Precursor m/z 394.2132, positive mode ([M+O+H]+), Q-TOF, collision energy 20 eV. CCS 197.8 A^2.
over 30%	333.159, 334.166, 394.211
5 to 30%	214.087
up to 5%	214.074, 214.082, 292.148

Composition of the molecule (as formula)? C23H27N3O2
What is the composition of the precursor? C23H28N3O3+
Major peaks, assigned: 334.166 C21H22N2O2+, 333.159 C21H21N2O2+, 214.087 C13H12NO2+
Propose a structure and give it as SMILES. Cc1cc(CN(C)C)cc(NC(=O)CCCc2ncc(-c3ccccc3)o2)c1
